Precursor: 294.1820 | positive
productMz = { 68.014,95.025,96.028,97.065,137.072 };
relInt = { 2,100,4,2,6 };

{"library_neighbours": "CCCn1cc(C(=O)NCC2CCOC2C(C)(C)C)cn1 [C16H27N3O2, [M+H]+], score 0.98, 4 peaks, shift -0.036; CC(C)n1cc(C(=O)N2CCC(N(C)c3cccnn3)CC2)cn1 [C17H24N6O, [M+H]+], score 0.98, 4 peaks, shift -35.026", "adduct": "[M+H]+", "candidate_formulas": "C15H23N3O3 (+2.7 ppm), C13H25F2N3S (+3.4 ppm), C14H28ClNO3 (-3.6 ppm), C8H20FN9O2 (+7.9 ppm), C15H26ClF2N (+8.7 ppm); 14 CHNOPSFCl formulas within 10 ppm", "formula": "C15H23N3O3", "fragments": "137.072 C7H9N2O+, 95.025 C4H3N2O+", "groups": "amide, morpholine, imidazole", "name": "4-[1-(propan-2-yl)-1H-imidazole-4-carbonyl]-1,8-dioxa-4-azaspiro[5.5]undecane", "smiles": "CC(C)n1cnc(C(=O)N2CCOC3(CCCOC3)C2)c1", "instrument": "Bruker timsTOF Pro 2", "collision_energy": "60 eV", "ccs": "168.3"}
